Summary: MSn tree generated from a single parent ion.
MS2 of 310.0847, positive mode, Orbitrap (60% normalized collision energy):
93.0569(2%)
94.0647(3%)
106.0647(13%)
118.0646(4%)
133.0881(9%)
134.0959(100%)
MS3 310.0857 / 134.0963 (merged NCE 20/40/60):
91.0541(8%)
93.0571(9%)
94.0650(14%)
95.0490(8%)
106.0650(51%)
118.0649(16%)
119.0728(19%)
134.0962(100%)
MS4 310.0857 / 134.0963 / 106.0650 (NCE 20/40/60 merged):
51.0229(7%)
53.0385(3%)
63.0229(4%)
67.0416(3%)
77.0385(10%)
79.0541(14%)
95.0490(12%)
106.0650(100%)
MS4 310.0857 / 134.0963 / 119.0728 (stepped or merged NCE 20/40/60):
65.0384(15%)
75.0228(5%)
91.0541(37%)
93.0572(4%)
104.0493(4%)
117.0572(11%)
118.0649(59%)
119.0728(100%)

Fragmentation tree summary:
C13H16N3O4S+, minus C4H4N2O4S gives C9H12N+, minus C2H4 gives C7H8N+
C13H16N3O4S+, minus C4H4N2O4S gives C9H12N+, minus CH3 gives C8H9N+
Question: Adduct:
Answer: [M+H]+
Question: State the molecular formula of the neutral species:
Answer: C13H15N3O4S
Question: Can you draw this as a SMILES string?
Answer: CC(C)(C(=O)O)c1ccc(NS(=O)(=O)c2cnc[nH]2)cc1
